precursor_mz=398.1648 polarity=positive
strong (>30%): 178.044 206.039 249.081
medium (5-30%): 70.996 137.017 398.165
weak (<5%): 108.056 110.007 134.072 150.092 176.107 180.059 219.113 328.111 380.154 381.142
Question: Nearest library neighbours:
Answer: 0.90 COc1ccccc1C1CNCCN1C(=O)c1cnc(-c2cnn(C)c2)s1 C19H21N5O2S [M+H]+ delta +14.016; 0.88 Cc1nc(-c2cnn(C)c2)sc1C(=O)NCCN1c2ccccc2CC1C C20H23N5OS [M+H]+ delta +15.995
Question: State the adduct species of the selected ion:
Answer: [M+H]+
Question: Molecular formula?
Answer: C20H23N5O2S
Question: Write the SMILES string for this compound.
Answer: COc1ccccc1C1CNCCN1C(=O)c1sc(-c2cnn(C)c2)nc1C
Question: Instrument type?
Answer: Bruker timsTOF Pro 2
Question: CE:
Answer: stepped 20/40/60 eV
Question: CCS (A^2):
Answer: 201.2
